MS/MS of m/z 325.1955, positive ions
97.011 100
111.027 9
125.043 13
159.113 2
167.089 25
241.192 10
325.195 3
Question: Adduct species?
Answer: [M+H]+
Question: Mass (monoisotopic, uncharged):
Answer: 324.1871
Question: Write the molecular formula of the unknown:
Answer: C17H28N2O2S
Question: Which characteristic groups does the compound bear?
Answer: alcohol; urea; thiophene
Question: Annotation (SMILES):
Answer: N1(C(=O)NC(c2cccs2)C(CC)CC)CC(C(C)(C)O)C1
Question: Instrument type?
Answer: Bruker timsTOF Pro 2
Question: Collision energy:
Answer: stepped 20/40/60 eV
